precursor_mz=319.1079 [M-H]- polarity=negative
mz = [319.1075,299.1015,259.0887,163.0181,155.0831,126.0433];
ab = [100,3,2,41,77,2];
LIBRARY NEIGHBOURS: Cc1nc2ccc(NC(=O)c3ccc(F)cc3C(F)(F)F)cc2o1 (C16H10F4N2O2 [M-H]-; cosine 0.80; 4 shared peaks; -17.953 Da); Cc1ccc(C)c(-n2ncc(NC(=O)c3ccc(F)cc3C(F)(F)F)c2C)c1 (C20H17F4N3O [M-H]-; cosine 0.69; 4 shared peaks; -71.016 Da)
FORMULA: C14H16F4N2O2
FRAGMENTS: 299.1015 C14H14F3N2O2-, 163.0181 C7H3F4-, 155.0831 C7H11N2O2-
SMILES: NC(=O)C(CC)(CC)NC(=O)c1ccc(F)cc1C(F)(F)F
NAME: 2-ethyl-2-{[4-fluoro-2-(trifluoromethyl)phenyl]formamido}butanamide
INSTRUMENT: Bruker timsTOF Pro 2
COLLISION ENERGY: 20 eV
CCS: 163.3
